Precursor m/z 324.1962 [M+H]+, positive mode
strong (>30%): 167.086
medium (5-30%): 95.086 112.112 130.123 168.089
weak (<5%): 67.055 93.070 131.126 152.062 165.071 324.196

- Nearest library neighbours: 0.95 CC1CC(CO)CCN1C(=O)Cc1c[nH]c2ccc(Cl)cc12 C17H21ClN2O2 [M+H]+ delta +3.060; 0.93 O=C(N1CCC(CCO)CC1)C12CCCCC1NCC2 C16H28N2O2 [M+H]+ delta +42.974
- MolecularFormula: C21H25NO2
- Which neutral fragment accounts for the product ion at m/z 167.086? C8H15NO2
- What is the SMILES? CC1CC(CO)CCN1C(=O)Cc1ccc(-c2ccccc2)cc1
- Which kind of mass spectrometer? Bruker timsTOF Pro 2
- Which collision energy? 40 eV
- Collision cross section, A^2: 187.8
